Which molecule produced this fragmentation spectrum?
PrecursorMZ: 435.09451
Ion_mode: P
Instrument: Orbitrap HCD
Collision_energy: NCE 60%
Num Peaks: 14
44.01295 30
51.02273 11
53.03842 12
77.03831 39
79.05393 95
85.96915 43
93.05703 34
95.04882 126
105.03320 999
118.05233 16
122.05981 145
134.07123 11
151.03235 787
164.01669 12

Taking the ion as [M+H]+, the neutral mass is 435.09451 - 1.0073 = 434.0872 Da.
Taking C22H18N4O2S2 from the 156 candidates at 5 ppm (+0.3 ppm error, RDBE 16).
Breaking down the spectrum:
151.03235 C7H7N2S+, loss of C15H12N2O2S
122.05981 C7H8NO+, loss of C15H11N3OS2
105.03320 C7H5O+, loss of C15H14N4OS2; benzoyl
93.05703 C6H7N+, loss of C16H12N3O2S2
85.96915 C2NOS+, loss of C20H19N3OS
79.05393 C6H7+, loss of C16H12N4O2S2
77.03831 C6H5+, loss of C16H14N4O2S2; phenyl
Result: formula C22H18N4O2S2, SMILES O=C(NC(=S)Nc1ccccc1NC(=S)NC(=O)c1ccccc1)c1ccccc1
